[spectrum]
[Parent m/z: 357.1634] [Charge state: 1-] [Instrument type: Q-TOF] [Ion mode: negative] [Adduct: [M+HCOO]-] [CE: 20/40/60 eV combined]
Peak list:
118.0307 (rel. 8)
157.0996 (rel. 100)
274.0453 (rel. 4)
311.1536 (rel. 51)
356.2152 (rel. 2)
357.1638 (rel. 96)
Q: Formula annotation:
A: C16H22F2N2O2
Q: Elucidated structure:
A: CC(CNC(=O)NC1CCC(O)CC1)c1ccc(F)c(F)c1
